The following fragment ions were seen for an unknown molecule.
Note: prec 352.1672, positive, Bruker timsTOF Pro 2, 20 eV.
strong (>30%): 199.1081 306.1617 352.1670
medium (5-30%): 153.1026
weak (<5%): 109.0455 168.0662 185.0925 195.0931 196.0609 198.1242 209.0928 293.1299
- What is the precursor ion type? [M+H]+
- Which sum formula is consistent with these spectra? C17H22FN3O4
- SMILES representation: CNC(=O)C1CCC(C(=O)O)N(CC(=O)NCc2ccc(F)cc2)C1
